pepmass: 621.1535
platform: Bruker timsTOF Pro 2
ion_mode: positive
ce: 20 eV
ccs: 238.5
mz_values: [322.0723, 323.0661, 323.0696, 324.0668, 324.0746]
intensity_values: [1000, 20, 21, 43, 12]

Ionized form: [2M+Na]+. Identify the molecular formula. C13H17NO5S. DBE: 6.
